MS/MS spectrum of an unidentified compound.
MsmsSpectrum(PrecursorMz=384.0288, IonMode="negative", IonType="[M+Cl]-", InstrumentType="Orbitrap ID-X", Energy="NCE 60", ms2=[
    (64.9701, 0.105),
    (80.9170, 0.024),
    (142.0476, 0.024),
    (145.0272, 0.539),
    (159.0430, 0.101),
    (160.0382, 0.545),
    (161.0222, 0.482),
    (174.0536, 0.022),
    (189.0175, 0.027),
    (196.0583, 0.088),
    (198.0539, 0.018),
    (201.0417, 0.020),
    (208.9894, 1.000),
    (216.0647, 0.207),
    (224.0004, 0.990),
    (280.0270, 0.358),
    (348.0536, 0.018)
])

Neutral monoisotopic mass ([M+Cl]-): 384.0288 - 34.9694 = 349.0594 Da
Only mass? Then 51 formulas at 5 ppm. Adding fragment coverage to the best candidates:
C12H11N7O4S +0.2 ppm, 99%
C14H14F3NO4S -0.5 ppm, 99%
C9H20NO9PS -0.7 ppm, 99%
Coverage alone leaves C14H14F3NO4S and C12H11N7O4S tied. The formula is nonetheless C14H14F3NO4S (-0.5 ppm, RDBE 7).
Product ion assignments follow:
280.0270 C10H9F3NO3S-, loss of C4H5ClO
224.0004 C7H5F3NO2S-, loss of C7H9ClO2
208.9894 C7H4F3O2S-, loss of C7H10ClNO2
145.0272 C7H4F3-, loss of C7H10ClNO4S
64.9701 HO2S-, loss of C14H13ClF3NO2
Fragments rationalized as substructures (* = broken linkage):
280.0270 *C(C)(O)CNS(=O)(=O)c1ccc(C(F)(F)F)cc1
224.0004 *NS(=O)(=O)c1ccc(C(F)(F)F)cc1
208.9894 *S(=O)(=O)c1ccc(C(F)(F)F)cc1
145.0272 *c1ccc(C(F)(F)F)cc1
Annotation: CC(O)(CNS(=O)(=O)c1ccc(C(F)(F)F)cc1)c1ccco1, C14H14F3NO4S
WARNING: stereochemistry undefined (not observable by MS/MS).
